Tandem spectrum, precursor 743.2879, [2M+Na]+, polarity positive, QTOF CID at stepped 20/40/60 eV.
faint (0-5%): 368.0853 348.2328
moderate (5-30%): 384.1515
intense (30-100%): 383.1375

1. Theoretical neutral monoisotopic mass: 360.1485
2. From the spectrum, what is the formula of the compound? C19H21FN2O4
